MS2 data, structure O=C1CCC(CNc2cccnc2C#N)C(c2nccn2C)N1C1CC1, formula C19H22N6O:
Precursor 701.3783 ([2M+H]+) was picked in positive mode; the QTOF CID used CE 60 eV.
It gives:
|m/z (Th)|Rel. Int. [%]|label|
|---:|---:|---:|
|83.061|3|C4H7N2+|
|138.090|2|C8H12NO+|
|163.087|57|C9H11N2O+|
|202.136|10||
|220.145|100|C12H18N3O+|
|221.140|3|C11H17N4O+|
|232.147|8||
|294.136|27|C16H16N5O+|
|351.196|7|C19H23N6O+|
CCS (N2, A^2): 259.4
